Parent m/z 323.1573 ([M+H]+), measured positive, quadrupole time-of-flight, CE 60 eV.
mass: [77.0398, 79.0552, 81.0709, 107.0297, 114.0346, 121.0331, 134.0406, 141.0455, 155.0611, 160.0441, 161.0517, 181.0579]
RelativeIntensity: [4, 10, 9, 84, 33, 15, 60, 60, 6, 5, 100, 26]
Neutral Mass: 322.1493
Precursor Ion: C17H21F2N2O2+
Fragments: 181.0579 C9H7F2N2+; 107.0297 C7H4F+; 81.0709 C6H9+
Formula: C17H20F2N2O2
Rdbe: 8
Groups: aniline nitrogen; nitrile; benzene ring
Smiles: FC(F)c1cccc(N2CCOC3(CCOCC3)CC2)c1C#N
Name: 2-(difluoromethyl)-6-{3,7-dioxa-10-azaspiro[5.6]dodecan-10-yl}benzonitrile
